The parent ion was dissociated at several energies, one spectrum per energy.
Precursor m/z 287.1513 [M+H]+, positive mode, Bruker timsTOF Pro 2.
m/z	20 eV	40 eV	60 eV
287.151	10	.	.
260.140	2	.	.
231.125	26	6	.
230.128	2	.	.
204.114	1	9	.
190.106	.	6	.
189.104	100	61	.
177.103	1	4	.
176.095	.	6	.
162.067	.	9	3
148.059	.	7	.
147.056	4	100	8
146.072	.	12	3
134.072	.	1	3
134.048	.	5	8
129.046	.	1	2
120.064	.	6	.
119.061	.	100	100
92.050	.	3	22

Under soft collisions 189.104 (C11H13N2O+) leads; under hard collisions 119.061 (C7H7N2+) leads.
- MS2 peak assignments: 231.125 C12H15N4O+, 189.104 C11H13N2O+, 147.056 C8H7N2O+, 119.061 C7H7N2+
- What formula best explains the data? C15H18N4O2
- Putative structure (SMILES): CCCn1c(=O)n(Cc2noc(CC)n2)c2ccccc21
